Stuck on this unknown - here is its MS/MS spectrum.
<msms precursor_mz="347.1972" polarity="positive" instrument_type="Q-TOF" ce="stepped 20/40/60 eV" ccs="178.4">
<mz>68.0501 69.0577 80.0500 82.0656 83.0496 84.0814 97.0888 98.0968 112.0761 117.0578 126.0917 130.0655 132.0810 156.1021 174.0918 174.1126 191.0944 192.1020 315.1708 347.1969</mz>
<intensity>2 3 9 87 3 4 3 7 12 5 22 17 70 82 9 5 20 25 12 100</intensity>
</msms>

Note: [M+H]+ assumed; M = 347.1972 - 1.0073 = 346.1899 Da.
Neutral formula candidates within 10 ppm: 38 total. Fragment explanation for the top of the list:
C19H26N2O4 +1.9 ppm, 99%
C13H27N6O3P +4.9 ppm, 93%
C15H22N8O2 +9.7 ppm, 95%
The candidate C19H26N2O4 wins on explained fragment intensity; error +1.9 ppm, RDBE 8.
With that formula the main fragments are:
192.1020 C11H14NO2+, loss of C8H13NO2
191.0944 C11H13NO2+, loss of C8H14NO2
156.1021 C8H14NO2+, loss of C11H13NO2
132.0810 C9H10N+, loss of C10H17NO4
130.0655 C9H8N+, loss of C10H19NO4
126.0917 C7H12NO+, loss of C12H15NO3
82.0656 C5H8N+, loss of C14H19NO4
Give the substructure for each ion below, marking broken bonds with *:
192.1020 *N1CCC(CC(=O)O)c2ccccc21
191.0944 *N1CCC(CC(=O)O)c2ccccc21
156.1021 *C(=O)CC1CCN(OC)CC1
132.0810 *C1CCN(*)c2ccccc21
Compound: CON1CCC(CC(=O)N2CCC(CC(=O)O)c3ccccc32)CC1; Formula: C19H26N2O4
